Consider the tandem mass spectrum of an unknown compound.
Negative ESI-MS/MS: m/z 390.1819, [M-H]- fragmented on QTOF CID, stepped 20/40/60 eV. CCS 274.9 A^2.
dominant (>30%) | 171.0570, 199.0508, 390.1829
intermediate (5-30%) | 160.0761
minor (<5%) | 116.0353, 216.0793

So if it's [M-H]-, the molecule itself is 390.1819 + 1.0073 = 391.1892 Da.
There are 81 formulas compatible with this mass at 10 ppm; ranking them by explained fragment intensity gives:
C23H25N3O3 -1.1 ppm, 100%
C14H27FN7O3P -1.3 ppm, 100%
C17H26N7O2P +1.6 ppm, 100%
C16H22FN9O2 +2.9 ppm, 100%
C20H26FN3O4 -4.0 ppm, 100%
Fragment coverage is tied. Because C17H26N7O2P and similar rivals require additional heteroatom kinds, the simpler C23H25N3O3 is chosen (-1.1 ppm; RDBE 13).
Fragment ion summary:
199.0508 C11H7N2O2-, loss of C12H17NO
171.0570 C10H7N2O-, loss of C13H17NO2
160.0761 C10H10NO-, loss of C13H14N2O2
The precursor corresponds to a C23H25N3O3 species with structure c1(OCC)ccc(C2CCCN2C(=O)CCc2nc3ccccc3c(=O)[nH]2)cc1.
